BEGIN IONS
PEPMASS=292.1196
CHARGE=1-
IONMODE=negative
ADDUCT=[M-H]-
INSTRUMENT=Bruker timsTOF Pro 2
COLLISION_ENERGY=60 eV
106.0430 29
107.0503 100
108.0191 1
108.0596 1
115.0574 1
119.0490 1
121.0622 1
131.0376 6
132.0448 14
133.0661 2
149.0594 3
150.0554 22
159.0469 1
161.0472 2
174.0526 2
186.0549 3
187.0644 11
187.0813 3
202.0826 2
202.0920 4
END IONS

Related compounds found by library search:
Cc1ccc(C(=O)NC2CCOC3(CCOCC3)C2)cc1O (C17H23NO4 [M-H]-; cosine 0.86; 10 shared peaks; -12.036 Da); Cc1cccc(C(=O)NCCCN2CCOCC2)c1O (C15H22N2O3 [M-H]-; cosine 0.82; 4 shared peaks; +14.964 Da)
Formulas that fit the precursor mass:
C15H19NO5 (+1.9 ppm), C13H21F2NO2S (+2.6 ppm), C10H20ClF4N3 (-4.5 ppm), C15H20ClN3O (-8.9 ppm); 22 CHNOPSFCl formulas within 10 ppm
What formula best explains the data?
C15H19NO5
PRECURSOR_FORMULA:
C15H18NO5-
Formula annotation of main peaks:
187.0644 C11H9NO2-; 186.0549 C11H8NO2-; 150.0554 C8H8NO2-; 132.0448 C8H6NO-; 131.0376 C8H5NO-; 107.0503 C7H7O-; 106.0430 C7H6O-
The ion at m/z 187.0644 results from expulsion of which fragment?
C4H9O3
Predicted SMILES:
Cc1ccc(C(=O)NC2(CC(=O)O)CCOCC2)cc1O
